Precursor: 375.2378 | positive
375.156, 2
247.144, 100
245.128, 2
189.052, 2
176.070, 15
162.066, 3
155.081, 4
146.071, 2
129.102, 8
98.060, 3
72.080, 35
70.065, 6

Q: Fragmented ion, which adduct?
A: [M+H]+
Q: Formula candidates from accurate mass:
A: C13H27FN10O2 (+0.7 ppm), C20H38O2S2 (-2.1 ppm), C20H30N4O3 (-3.4 ppm), C20H35FO3S (+3.8 ppm); 18 CHNOPSFCl formulas within 5 ppm
Q: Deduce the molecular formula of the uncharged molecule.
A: C20H30N4O3
Q: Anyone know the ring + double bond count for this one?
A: 8
Q: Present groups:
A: amide; methoxy; tertiary amine; urea; benzene ring; pyrrolidine
Q: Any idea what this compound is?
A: N1-[2-(3-methoxyphenyl)-2-(pyrrolidin-1-yl)ethyl]-N2-methylpyrrolidine-1,2-dicarboxamide
Q: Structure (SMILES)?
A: CNC(=O)C1CCCN1C(=O)NCC(c1cccc(OC)c1)N1CCCC1
Q: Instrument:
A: Orbitrap ID-X
Q: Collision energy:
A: 30% (normalized)
